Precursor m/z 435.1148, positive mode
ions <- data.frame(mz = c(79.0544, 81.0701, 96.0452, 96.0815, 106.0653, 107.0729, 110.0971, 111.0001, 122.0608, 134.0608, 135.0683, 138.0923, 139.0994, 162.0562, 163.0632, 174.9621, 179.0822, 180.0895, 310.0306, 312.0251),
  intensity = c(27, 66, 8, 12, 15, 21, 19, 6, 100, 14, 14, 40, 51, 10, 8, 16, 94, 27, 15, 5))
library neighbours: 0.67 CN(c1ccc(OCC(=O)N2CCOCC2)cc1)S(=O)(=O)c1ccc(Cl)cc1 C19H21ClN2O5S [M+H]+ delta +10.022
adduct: [M+H-H2O]+
candidate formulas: C15H28F3N2O4PS2 (+0.1 ppm), C13H27Cl2FN6O4S (+1.2 ppm), C21H25ClN2O5S (+1.8 ppm), C23H21N2O6P (+9.7 ppm); 328 CHNOPSFCl formulas within 10 ppm
formula: C21H25ClN2O5S
precursor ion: C21H24ClN2O4S+
fragments: 179.0822 C9H11N2O2+, 122.0608 C7H8NO+, 81.0701 C6H9+
smiles: c1cc(OCC(=O)NC2CCC(O)CC2)ccc1N(C)S(=O)(=O)c1ccc(Cl)cc1
instrument: Bruker timsTOF Pro 2
collision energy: 40 eV
ccs: 207.6
